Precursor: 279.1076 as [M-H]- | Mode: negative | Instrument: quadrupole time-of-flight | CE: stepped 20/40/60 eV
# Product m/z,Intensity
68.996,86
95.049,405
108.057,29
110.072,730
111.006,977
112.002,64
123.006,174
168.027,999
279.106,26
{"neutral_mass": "280.1147", "precursor_ion": "C10H14F3N4O2-", "formula": "C10H15F3N4O2", "rdbe": "4", "groups": "alcohol; urea; pyrazole; trifluoromethyl", "smiles": "OC(CCNC(=O)Nc1cc(C)nn1C)C(F)(F)F"}
